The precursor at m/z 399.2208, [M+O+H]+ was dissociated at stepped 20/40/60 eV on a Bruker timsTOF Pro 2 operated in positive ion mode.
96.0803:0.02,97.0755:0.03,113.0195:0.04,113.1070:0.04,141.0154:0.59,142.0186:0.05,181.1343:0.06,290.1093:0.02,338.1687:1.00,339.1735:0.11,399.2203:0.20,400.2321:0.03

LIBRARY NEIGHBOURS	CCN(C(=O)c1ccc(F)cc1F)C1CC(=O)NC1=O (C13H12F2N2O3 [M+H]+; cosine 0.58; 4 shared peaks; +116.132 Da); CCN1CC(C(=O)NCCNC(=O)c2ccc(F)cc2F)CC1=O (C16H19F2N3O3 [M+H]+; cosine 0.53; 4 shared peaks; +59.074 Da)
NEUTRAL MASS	382.2180
CANDIDATE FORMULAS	C19H28F2N4O2 (+1.5 ppm), C14H28F6N4O (+4.9 ppm), C12H25F3N10O (+5.5 ppm), C14H31FN6O3S (+6.2 ppm); 50 CHNOPSFCl formulas within 10 ppm
FORMULA	C19H28F2N4O2
PRECURSOR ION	C19H29F2N4O3+
FRAGMENTS	338.1687 C17H22F2N3O2+; 141.0154 C7H3F2O+; 113.1070 C6H13N2+
SMILES	CN(C)CCN1CCN(C(=O)CCCNC(=O)c2ccc(F)cc2F)CC1
